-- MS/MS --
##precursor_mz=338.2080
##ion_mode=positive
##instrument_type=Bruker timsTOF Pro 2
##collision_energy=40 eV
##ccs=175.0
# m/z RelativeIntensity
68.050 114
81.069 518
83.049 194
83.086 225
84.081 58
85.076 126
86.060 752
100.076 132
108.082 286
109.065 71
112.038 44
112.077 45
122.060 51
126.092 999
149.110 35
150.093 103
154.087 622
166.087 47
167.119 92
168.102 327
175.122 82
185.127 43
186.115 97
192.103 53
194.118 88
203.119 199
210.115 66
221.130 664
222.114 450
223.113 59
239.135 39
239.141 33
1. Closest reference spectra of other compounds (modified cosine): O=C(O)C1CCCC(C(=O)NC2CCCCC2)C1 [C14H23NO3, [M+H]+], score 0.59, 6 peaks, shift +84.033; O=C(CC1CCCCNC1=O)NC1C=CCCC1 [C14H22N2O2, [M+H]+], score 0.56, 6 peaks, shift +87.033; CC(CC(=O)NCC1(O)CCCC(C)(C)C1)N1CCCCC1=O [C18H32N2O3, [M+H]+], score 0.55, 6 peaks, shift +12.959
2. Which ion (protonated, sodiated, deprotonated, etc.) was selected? [M+H]+
3. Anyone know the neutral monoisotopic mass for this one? 337.2002
4. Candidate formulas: C17H27N3O4 (+1.7 ppm), C15H32NO5P (-3.2 ppm), C12H28ClN7O2 (+4.2 ppm); 24 CHNOPSFCl formulas within 10 ppm
5. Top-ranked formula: C17H27N3O4
6. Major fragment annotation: 222.114 C12H16NO3+, 221.130 C12H17N2O2+, 168.102 C9H14NO2+, 154.087 C8H12NO2+, 126.092 C7H12NO+, 108.082 C7H10N+, 86.060 C4H8NO+, 81.069 C6H9+
7. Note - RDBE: 6
8. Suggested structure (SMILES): NC(=O)C1CCCC(C(=O)NCC2(O)CN(C(=O)C3CCC3)C2)C1
